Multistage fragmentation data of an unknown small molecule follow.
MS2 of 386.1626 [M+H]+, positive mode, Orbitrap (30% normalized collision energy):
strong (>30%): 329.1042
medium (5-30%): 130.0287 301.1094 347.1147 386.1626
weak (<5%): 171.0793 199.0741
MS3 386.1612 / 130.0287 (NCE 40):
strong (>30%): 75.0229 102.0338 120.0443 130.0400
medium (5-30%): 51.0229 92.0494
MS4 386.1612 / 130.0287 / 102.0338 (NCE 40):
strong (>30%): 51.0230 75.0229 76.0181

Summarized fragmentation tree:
C22H20N5O2+, minus C14H16N4O gives C8H4NO+, minus CO gives C7H4N+
Q: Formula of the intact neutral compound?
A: C22H19N5O2
Q: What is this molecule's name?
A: Acumapimod
Q: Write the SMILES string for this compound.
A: Cc1ccc(C(=O)NC2CC2)cc1-n1ncc(C(=O)c2cccc(C#N)c2)c1N
